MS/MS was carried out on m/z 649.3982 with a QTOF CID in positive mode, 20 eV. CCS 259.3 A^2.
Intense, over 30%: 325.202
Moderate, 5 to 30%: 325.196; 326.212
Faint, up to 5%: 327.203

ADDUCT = [2M+H]+
NEUTRAL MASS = 324.1950
FORMULA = C19H24N4O
